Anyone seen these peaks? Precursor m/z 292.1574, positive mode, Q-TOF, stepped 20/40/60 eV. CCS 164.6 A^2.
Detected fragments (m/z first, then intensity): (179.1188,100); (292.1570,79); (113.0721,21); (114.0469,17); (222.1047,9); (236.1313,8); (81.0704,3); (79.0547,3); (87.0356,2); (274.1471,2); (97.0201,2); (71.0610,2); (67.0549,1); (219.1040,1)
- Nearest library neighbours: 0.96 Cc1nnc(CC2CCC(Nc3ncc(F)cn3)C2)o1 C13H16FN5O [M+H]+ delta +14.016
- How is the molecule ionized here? [M+H]+
- Based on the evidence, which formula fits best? C14H18FN5O
- Structure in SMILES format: C1CC(Cc2nnc(CC)o2)CC1Nc1ncc(F)cn1
